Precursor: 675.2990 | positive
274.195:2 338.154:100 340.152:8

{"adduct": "[2M+H]+", "formula": "C16H23N3O3S", "instrument": "Bruker timsTOF Pro 2", "collision_energy": "40 eV", "ccs": "266.3"}
